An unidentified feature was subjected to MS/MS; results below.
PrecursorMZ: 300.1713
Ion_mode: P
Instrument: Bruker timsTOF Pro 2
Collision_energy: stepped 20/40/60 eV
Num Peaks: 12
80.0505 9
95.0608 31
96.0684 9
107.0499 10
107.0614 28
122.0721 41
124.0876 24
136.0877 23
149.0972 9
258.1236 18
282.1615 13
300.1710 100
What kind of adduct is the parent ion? [M+H]+
Give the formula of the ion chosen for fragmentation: C17H22N3O2+
Chemical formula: C17H21N3O2
Groups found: amide; benzene ring; pyrazole
Q: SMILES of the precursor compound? CC(C)c1ccc(OCC(=O)N2CCc3[nH]ncc3C2)cc1
